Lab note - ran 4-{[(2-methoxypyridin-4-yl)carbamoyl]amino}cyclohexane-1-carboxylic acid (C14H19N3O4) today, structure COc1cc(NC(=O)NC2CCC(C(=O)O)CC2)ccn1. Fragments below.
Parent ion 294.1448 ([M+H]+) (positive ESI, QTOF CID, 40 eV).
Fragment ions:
strong (>30%): 125.0714 [C6H9N2O+]
medium (5-30%): 93.0451 [C5H5N2+] 151.0506 [C7H7N2O2+] 110.0479 [C5H6N2O+]
weak (<5%): 82.0532 [C4H6N2+] 119.0246 [C6H3N2O+]
